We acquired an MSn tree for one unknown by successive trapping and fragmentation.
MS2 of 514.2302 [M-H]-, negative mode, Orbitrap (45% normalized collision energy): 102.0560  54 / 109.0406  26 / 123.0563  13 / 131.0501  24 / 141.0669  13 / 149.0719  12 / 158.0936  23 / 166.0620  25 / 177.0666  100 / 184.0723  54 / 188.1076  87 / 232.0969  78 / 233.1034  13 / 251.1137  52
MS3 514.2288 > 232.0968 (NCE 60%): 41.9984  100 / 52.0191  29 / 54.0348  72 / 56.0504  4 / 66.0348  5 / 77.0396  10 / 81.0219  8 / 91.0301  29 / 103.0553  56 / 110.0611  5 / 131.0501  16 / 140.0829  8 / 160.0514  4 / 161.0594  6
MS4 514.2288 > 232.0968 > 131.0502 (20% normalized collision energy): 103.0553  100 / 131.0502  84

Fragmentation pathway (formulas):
C25H32N5O7- -(C12H18N4O4)-> C13H14NO3- -(C4H7NO2)-> C9H7O-
formula: C25H33N5O7
class: Hybrid peptides
name: Asterinin D
smiles: CCC(NC(=O)CC(NC(=O)C(CO)NC(=O)C(CC)NC(=O)c1ccc[nH]1)c1ccccc1)C(=O)O
